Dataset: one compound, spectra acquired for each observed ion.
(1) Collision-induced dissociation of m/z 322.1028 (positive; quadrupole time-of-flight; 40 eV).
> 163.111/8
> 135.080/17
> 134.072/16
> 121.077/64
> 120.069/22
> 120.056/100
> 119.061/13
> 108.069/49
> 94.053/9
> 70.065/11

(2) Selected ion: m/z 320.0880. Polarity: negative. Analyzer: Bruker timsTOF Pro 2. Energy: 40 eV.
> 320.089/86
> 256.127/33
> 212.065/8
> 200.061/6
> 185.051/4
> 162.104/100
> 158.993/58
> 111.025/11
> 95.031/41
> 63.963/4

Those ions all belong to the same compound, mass 321.0955 from 322.1028 as [M+H]+; 321.0953 from 320.0880 as [M-H]-.
- Give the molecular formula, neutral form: C15H16FN3O2S
- Assign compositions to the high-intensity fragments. from the [M-H]- precursor, 162.104 C9H12N3-; 158.993 C6H4FO2S-; 95.031 C6H4F-; 63.963 O2S-
- In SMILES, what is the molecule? c1cnc(N2CCCC2)c(NS(=O)(=O)c2cccc(F)c2)c1
